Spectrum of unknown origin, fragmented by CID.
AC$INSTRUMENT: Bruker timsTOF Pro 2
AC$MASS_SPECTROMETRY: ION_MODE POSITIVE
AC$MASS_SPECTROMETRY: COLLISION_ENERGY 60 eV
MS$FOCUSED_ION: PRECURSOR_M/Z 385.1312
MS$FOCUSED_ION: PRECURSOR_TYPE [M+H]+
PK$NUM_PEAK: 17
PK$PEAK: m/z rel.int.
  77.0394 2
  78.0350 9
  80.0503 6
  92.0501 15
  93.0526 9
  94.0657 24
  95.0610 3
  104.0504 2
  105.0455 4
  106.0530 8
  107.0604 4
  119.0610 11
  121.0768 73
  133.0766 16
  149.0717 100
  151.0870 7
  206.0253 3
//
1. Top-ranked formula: C17H19F3N4OS
2. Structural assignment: CN(C)c1ccncc1C(=O)N1CCCC(c2nc(C(F)(F)F)cs2)C1
3. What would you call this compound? N,N-dimethyl-3-{3-[4-(trifluoromethyl)-1,3-thiazol-2-yl]piperidine-1-carbonyl}pyridin-4-amine
